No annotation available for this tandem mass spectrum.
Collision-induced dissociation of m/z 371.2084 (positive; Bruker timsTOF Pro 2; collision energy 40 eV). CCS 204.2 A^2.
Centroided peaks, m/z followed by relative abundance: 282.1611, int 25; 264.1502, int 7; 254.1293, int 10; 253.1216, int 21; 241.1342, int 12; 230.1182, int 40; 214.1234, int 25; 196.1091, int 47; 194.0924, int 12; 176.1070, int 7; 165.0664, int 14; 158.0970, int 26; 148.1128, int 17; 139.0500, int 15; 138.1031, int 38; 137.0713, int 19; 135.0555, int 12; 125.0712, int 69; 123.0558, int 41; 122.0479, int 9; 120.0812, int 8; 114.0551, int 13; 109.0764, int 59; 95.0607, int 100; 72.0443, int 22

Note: [M+H]+ assumed; M = 371.2084 - 1.0073 = 370.2011 Da.
Within 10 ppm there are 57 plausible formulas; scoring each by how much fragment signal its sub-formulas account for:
C13H26N10OS -0.1 ppm, 83%
C20H26N4O3 +1.7 ppm, 100%
C15H27ClN8O +4.0 ppm, 90%
C14H27N8O2P +4.5 ppm, 100%
C13H23FN10O2 +5.9 ppm, 100%
Tie-break: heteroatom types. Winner C20H26N4O3 (+1.7 ppm, RDBE 10); runner-up C14H27N8O2P needs more element kinds.
So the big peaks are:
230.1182 C14H16NO2+, loss of C6H11N3O
196.1091 C9H14N3O2+, loss of C11H13NO
138.1031 C7H12N3+, loss of C13H15NO3
125.0712 C6H9N2O+, loss of C14H18N2O2
123.0558 C6H7N2O+, loss of C14H20N2O2
109.0764 C6H9N2+, loss of C14H18N2O3
95.0607 C5H7N2+, loss of C15H20N2O3
The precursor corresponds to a C20H26N4O3 species with structure CCc1ccc(CC)c(NC(=O)C2OCC(=O)N(C)C2c2cnn(C)c2)c1.
